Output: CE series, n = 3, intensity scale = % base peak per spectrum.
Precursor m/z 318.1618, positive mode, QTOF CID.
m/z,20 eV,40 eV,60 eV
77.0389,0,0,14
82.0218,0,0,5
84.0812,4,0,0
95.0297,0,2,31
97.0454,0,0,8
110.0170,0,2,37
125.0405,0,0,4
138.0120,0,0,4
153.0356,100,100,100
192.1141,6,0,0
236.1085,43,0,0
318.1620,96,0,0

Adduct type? [M+H]+
Peak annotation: 236.1085 C13H15FNO2+; 153.0356 C8H6FO2+; 95.0297 C6H4F+; 77.0389 C6H5+
Neutral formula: C17H20FN3O2
Identify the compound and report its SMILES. COc1ccc(C(=O)N2CCCC(n3cc(C)cn3)C2)c(F)c1
